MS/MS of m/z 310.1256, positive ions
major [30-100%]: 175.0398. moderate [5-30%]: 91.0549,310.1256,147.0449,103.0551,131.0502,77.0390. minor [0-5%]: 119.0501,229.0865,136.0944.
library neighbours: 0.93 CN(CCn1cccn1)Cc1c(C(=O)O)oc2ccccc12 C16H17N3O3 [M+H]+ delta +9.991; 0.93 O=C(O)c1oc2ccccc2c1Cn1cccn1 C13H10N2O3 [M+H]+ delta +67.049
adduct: [M+H]+
formula: C16H17F2NO3
smiles: O=C(O)c1oc2ccccc2c1CN(CC(F)F)C1CCC1
name: 3-{[cyclobutyl(2,2-difluoroethyl)amino]methyl}-1-benzofuran-2-carboxylic acid
instrument: Bruker timsTOF Pro 2
collision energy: 20/40/60 eV combined
ccs: 163.3
